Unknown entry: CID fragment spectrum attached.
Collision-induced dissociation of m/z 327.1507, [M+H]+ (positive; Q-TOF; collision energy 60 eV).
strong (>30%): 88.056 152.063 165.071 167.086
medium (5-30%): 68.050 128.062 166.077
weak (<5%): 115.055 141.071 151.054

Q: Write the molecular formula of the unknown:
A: C19H19FN2O2
Q: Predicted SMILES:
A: NC(=O)C1CC(F)CN1C(=O)Cc1ccc(-c2ccccc2)cc1
